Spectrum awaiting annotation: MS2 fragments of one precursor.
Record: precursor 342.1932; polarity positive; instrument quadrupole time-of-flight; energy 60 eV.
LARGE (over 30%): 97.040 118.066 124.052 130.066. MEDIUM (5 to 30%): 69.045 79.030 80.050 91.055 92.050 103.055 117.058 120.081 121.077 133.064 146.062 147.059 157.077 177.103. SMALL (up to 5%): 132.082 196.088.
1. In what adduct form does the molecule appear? [M+H]+
2. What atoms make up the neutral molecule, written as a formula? C18H23N5O2
3. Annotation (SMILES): CC(C)Oc1nccnc1NCC1CC(=O)N(C)C1c1cccnc1
